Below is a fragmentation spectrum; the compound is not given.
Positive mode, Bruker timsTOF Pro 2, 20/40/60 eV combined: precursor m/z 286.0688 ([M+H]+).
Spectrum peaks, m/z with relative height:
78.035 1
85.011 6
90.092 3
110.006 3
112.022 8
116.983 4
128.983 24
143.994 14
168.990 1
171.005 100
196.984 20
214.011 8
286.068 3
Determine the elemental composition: C11H15N3O2S2. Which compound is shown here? 3-(1-hydroxy-2-methylpropan-2-yl)-1-{5-methylthieno[2,3-d][1,3]thiazol-2-yl}urea. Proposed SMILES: Cc1cc2sc(NC(=O)NC(C)(C)CO)nc2s1.
